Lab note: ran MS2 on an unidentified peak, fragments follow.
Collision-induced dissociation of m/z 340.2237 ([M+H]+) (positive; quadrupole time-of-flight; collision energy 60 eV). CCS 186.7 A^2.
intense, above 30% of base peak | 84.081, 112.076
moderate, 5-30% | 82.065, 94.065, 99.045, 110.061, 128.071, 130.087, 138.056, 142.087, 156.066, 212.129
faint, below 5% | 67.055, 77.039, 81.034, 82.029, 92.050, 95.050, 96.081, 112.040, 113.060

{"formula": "C17H29N3O4", "smiles": "CC(C)CNC(=O)N1CCCC(C(=O)N2CCC(C(=O)O)CC2)C1", "name": "1-{1-[(2-methylpropyl)carbamoyl]piperidine-3-carbonyl}piperidine-4-carboxylic acid"}
